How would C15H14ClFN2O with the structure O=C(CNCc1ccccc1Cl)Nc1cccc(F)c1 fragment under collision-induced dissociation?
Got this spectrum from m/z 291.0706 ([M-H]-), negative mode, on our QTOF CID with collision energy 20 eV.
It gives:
291.0710 98 C15H13ClFN2O-
179.0624 16 C9H8FN2O-
118.0669 7
110.0416 100 C6H5FN-
Collision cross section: 169.1
